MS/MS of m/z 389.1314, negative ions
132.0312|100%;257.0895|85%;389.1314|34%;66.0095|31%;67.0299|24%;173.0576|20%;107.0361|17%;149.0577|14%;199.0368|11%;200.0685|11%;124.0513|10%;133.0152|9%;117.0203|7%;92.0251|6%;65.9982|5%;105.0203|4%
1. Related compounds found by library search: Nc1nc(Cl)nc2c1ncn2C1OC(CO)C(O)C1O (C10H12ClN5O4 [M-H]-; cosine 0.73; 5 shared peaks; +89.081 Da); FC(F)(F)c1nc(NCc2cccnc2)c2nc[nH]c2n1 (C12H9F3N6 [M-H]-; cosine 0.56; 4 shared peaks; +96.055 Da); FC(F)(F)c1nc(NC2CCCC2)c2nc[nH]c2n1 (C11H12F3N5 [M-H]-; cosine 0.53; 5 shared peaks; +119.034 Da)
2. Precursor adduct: [M-H]-
3. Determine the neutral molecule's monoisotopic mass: 390.1400
4. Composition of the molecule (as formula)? C15H18N8O5
5. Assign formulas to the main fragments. 200.0685 C8H6N7-; 132.0312 C5H2N5-; 124.0513 C5H6N3O-; 117.0203 C5HN4-; 67.0299 C3H3N2-
6. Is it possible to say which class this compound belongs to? Nucleosides, nucleotides, and analogues > Purine nucleosides
7. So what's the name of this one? Regadenoson
8. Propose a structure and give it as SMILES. C1(O)C(O)C(CO)OC1n1cnc2c(N)nc(-n3cc(C(=O)NC)cn3)nc21
9. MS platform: Orbitrap ID-X, MSn scans merged into one pseudo-MS2
10. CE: merged NCE 20/30/40/60
